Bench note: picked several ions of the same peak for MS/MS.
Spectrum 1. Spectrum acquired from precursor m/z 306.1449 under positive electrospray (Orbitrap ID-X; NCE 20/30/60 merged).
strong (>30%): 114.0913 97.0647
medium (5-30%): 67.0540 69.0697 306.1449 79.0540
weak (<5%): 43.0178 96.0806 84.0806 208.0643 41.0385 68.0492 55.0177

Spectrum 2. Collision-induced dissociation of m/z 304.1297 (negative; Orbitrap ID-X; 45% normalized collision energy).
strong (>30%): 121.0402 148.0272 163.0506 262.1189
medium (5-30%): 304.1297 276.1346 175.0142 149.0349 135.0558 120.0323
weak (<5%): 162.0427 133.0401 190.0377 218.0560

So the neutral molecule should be 305.1376 from 306.1449 as [M+H]+; 305.1370 from 304.1297 as [M-H]-.
Question: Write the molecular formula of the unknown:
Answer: C15H19N3O4
Question: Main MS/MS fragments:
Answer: from the [M-H]- precursor, 276.1346 C14H18N3O3-; 262.1189 C13H16N3O3-; 163.0506 C8H7N2O2-; 148.0272 C7H4N2O2-; 121.0402 C6H5N2O-
Question: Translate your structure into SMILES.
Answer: NC(C(=O)Nc1ccc2c(c1)OCC(=O)N2)C1CCOCC1
